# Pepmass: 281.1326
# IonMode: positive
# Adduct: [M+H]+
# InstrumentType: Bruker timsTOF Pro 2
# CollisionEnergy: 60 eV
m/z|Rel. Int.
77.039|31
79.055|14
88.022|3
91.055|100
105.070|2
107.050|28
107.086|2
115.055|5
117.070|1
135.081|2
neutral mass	280.1245
precursor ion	C14H21N2O2S+
fragments	115.055 C9H7+, 107.050 C7H7O+, 91.055 C7H7+, 79.055 C6H7+, 77.039 C6H5+
diagnostic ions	91.055 = benzyl/tropylium, 77.039 = phenyl
formula	C14H20N2O2S
rdbe	6
groups	amide, secondary amine, thioether, benzene ring
smiles	CCOc1ccccc1CN(C)C(=O)C1CSCN1
name	(4S)-N-[(2-ethoxyphenyl)methyl]-N-methyl-1,3-thiazolidine-4-carboxamide
